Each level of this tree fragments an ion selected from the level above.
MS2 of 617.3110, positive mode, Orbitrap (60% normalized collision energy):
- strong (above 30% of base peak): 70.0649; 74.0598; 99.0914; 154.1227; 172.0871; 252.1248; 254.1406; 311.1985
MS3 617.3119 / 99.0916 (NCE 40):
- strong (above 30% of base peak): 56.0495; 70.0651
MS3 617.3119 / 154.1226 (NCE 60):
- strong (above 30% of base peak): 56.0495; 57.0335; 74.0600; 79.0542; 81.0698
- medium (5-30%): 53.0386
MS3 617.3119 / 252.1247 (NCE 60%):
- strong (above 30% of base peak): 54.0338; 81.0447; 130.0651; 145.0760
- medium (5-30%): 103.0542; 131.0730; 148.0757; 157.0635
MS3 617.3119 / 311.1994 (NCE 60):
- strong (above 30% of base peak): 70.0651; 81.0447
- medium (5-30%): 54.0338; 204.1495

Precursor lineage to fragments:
C33H42ClN8O2+, minus C28H31ClN6O2 gives C5H11N2+
C33H42ClN8O2+, minus C24H26ClN7O gives C9H16NO+
C33H42ClN8O2+, minus C19H28ClN3O2 gives C14H14N5+
Adduct: [M+H]+
Formula: C33H41ClN8O2
Class: Organoheterocyclic compounds > Diazinanes > Piperazines
Smiles: CCC(=O)NC1CCC(N2C(=O)N(c3ccccc3Cl)Cc3cnc(Nc4ccc(N5CCN(C)CC5)c(C)c4)nc32)CC1
